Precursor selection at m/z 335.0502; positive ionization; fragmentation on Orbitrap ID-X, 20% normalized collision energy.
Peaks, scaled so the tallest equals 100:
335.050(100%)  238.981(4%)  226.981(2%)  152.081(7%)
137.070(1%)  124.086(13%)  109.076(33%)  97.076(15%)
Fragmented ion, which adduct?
[M+H]+
Neutral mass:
334.0429
Elemental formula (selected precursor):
C14H16BrN4O+
Main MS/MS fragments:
238.981 C9H8BrN2O+; 152.081 C7H10N3O+; 124.086 C6H10N3+; 109.076 C6H9N2+; 97.076 C5H9N2+
What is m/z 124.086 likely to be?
C6H10N3+
Which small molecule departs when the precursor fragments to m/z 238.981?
C5H8N2
Determine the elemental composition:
C14H15BrN4O
Rings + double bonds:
9
Which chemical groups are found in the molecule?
amide, benzene ring, pyrazole, aryl bromide
Molecular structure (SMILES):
Cc1cc(C)n(CC(=O)NN=Cc2cccc(Br)c2)n1
